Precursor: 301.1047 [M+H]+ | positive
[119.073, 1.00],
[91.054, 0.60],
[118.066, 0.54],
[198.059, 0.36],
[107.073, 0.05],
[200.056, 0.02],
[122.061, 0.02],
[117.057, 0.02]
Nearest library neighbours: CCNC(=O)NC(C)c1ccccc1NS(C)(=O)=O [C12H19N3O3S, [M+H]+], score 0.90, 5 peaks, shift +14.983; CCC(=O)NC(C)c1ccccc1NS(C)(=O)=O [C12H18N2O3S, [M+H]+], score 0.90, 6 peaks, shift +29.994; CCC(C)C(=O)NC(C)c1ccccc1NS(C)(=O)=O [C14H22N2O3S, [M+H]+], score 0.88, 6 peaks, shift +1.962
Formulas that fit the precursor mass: C13H20N2O2S2 (+2.7 ppm), C10H16ClF3N4O (+3.2 ppm), C11H9FN10 (-7.1 ppm), C17H16O5 (-7.8 ppm), C8H18F2N6S2 (-9.4 ppm); 45 CHNOPSFCl formulas within 10 ppm
So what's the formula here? C13H20N2O2S2
Key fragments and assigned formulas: 198.059 C9H12NO2S+; 119.073 C8H9N+; 118.066 C8H8N+; 107.073 C7H9N+; 91.054 C7H7+
Structure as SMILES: Cc1c(CN2CCSCC2)cccc1NS(C)(=O)=O
Instrument: Bruker timsTOF Pro 2
CE: 40 eV
CCS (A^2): 165.5
